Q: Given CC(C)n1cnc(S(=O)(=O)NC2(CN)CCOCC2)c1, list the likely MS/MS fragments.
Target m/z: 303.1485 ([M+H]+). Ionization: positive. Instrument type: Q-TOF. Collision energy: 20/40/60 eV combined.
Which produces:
67.054:7
69.070:2
77.039:4
79.054:5
84.081:2
96.081:3
97.065:32
109.076:3
114.092:24
130.992:22
148.018:8
173.039:37
190.065:100
192.062:4
303.149:22
